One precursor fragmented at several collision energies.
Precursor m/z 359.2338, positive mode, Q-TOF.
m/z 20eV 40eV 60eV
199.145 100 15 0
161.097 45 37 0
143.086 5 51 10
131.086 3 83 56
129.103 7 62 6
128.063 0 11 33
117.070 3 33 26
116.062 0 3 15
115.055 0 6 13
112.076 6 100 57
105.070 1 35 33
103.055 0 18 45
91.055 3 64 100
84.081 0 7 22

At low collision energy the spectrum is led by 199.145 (C10H19N2O2+); at high energy, 91.055 (C7H7+) takes over.
adduct	[M+H]+
fragments	199.145 C10H19N2O2+, 161.097 C11H13O+, 143.086 C11H11+, 131.086 C10H11+, 129.103 C6H13N2O+, 128.063 C10H8+, 117.070 C9H9+, 116.062 C9H8+
formula	C21H30N2O3
smiles	CC(C)C(=O)N1CCC(C(=O)NC2(c3ccccc3)CCOCC2)CC1
